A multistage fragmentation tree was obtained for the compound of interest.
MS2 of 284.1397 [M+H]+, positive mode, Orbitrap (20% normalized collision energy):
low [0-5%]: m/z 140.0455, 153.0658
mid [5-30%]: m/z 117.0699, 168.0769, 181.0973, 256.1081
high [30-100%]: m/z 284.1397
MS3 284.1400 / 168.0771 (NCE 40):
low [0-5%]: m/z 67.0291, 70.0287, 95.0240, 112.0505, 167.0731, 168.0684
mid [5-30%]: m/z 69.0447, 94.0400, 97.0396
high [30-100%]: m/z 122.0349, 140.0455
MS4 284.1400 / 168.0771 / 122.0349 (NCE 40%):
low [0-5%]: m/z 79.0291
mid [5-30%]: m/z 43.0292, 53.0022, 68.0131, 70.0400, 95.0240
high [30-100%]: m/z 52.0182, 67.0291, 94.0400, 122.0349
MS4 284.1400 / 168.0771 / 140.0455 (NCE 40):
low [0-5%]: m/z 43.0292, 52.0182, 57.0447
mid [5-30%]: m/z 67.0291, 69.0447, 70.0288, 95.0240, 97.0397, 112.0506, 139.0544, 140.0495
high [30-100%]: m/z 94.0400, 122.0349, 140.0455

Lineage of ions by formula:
C16H18N3O2+, minus C9H8 gives C7H10N3O2+, minus C2H6O gives C5H4N3O+
C16H18N3O2+, minus C9H8 gives C7H10N3O2+, minus C2H4 gives C5H6N3O2+
formula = C16H17N3O2
smiles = CCOC(=O)c1cnc(NC2(c3ccccc3)CC2)nc1
